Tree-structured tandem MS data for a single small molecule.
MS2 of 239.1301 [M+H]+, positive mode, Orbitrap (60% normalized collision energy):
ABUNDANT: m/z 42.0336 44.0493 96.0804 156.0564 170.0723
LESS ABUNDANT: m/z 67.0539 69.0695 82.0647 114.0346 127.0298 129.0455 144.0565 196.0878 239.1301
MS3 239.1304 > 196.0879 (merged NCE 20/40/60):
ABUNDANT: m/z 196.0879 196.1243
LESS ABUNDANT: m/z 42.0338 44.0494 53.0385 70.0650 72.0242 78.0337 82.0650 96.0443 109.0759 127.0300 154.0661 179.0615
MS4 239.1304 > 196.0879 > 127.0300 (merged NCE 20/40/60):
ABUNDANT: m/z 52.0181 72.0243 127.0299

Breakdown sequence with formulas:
C11H16FN4O+ -(C2H5N)-> C9H11FN3O+ -(C4H7N)-> C5H4FN2O+
FORMULA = C11H15FN4O
SMILES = Cc1nc(N2CC3CNCC3C2)[nH]c(=O)c1F
